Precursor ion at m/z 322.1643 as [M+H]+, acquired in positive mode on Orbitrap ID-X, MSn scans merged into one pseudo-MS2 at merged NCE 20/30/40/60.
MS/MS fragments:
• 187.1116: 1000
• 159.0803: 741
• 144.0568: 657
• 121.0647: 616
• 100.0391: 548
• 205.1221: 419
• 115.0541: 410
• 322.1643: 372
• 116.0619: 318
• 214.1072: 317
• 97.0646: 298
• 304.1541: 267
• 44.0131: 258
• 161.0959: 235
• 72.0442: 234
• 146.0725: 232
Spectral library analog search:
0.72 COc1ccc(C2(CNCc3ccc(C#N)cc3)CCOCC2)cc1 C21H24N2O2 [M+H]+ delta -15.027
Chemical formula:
C17H23NO5
Ion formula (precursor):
C17H24NO5+
Predicted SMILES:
COc1ccc(C2(CNC(=O)CCC(=O)O)CCOCC2)cc1
